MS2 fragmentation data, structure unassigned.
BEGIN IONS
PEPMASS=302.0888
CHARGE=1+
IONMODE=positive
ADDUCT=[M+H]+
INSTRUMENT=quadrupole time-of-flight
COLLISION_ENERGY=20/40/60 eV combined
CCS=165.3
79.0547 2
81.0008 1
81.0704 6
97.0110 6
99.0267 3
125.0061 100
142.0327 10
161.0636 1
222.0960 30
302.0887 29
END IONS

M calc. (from [M+H]+): 302.0888 - 1.0073 = 301.0815 Da
Elemental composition C13H19NO3S2 (+2.9 ppm, RDBE 5), picked from 41 formulas within 10 ppm.
Peak-by-peak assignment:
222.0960 C12H16NOS+, loss of CH4O2S
142.0327 C6H8NOS+, loss of C7H12O2S
125.0061 C6H5OS+, loss of C7H15NO2S
99.0267 C5H7S+, loss of C8H13NO3S
97.0110 C5H5S+, loss of C8H15NO3S
81.0704 C6H9+, loss of C7H11NO3S2
Substructures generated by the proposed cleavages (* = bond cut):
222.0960 *C1CCCC(NC(=O)c2sccc2C)C1
142.0327 *NC(=O)c1sccc1C
125.0061 *C(=O)c1sccc1C
99.0267 *c1sccc1C
It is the C13H19NO3S2 compound drawn as Cc1ccsc1C(=O)NC1CCCC(S(C)(=O)=O)C1.
